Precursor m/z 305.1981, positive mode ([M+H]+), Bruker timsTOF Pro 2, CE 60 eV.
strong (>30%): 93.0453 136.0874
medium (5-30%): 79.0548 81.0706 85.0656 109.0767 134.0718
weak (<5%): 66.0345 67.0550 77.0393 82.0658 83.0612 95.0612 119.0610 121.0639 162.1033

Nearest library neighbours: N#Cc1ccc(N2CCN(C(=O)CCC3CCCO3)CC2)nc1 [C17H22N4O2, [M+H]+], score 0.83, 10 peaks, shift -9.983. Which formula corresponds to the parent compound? C16H24N4O2. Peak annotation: 136.0874 C7H10N3+, 109.0767 C6H9N2+, 93.0453 C5H5N2+, 85.0656 C5H9O+, 79.0548 C6H7+. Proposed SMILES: Cc1nccnc1N1CCN(C(=O)CC2CCCCO2)CC1.
